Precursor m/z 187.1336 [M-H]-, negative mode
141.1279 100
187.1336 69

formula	C10H20O3
fragments	141.1279 C9H17O-
class	Organic acids and derivatives > Hydroxy acids and derivatives > Medium-chain hydroxy acids and derivatives
name	10-Hydroxydecanoic acid
smiles	O=C(O)CCCCCCCCCO
instrument	Orbitrap ID-X
collision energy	NCE 45
